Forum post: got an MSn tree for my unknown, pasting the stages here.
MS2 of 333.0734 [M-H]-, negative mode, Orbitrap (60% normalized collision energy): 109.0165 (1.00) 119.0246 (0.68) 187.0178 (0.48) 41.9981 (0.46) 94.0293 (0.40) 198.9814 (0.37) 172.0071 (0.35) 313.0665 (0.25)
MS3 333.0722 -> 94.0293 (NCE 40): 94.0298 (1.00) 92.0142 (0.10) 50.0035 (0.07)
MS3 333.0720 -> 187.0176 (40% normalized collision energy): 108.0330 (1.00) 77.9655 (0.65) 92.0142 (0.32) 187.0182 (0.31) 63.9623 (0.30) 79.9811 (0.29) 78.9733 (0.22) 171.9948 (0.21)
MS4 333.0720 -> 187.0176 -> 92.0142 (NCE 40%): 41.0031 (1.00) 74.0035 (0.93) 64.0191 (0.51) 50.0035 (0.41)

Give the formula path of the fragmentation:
C13H15F2N2O4S- -(C8H11F2NO3S)-> C5H4NO-
C13H15F2N2O4S- -(C7H8F2O)-> C6H7N2O3S- -(CH5NO2S)-> C5H2NO-
FORMULA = C13H16F2N2O4S
SMILES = COc1ccc(S(=O)(=O)NC(=O)C2CCC(F)(F)CC2)cn1
